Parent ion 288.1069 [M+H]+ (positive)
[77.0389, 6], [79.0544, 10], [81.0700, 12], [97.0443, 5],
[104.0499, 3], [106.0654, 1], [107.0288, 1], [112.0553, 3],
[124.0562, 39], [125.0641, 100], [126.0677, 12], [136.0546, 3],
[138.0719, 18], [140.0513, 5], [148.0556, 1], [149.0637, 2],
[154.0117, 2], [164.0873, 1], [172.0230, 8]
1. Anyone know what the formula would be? C13H18FNO3S
2. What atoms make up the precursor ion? C13H19FNO3S+
3. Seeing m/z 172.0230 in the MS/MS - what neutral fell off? C6H12O2
4. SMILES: Cc1cc(F)ccc1NS(=O)(=O)CC1CCCCO1
5. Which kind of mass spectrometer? Bruker timsTOF Pro 2
6. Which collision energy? 40 eV
7. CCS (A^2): 159.9
